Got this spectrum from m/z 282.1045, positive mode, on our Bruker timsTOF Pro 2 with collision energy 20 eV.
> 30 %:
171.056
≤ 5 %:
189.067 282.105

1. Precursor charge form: [M+H]+
2. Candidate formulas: C18H16ClN (+0.3 ppm), C16H12FN3O (+2.8 ppm), C16H15N3S (-5.1 ppm), C11H18F2NO3P (-7.2 ppm); 25 CHNOPSFCl formulas within 10 ppm
3. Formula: C16H12FN3O
4. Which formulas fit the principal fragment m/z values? 171.056 C10H7N2O+
5. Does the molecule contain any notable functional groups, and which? amide, benzene ring, pyrazole, aryl fluoride
6. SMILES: O=C(Nc1ccccc1F)c1cc(-c2ccccc2)[nH]n1
